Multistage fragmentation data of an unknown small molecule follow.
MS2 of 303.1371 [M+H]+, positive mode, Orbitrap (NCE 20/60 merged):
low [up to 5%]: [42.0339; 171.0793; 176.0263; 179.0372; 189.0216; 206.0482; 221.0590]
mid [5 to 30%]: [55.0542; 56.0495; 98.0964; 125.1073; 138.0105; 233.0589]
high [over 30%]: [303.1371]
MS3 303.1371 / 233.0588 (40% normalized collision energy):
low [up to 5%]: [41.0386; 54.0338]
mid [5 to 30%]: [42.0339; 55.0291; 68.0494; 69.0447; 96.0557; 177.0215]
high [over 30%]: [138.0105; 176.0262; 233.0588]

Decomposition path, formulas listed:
C16H20ClN4+, minus C5H10 gives C11H10ClN4+
{"formula": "C16H19ClN4", "smiles": "Cc1nnc(-c2cccc(Cl)c2)nc1N1CCC(C)CC1"}
